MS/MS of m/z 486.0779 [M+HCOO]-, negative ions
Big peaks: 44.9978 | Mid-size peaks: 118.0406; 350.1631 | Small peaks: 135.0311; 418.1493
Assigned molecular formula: C20H20BrN5O2. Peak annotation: 350.1631 C19H20N5O2-, 118.0406 C6H4N3-. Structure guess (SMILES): O=C(c1noc2c1CCCC2)N1CCn2c(Cc3cccc(Br)c3)nnc2C1. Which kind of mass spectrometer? Orbitrap ID-X. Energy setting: NCE 15/20/60 merged.
